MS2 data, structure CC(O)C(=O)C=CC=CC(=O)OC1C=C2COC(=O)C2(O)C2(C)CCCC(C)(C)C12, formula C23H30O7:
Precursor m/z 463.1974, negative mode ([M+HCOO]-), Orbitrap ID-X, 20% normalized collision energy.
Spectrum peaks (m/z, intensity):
# mass, Height
44.9978, 460
125.0607, 66
151.0400, 190
165.0191, 37
169.0506, 999
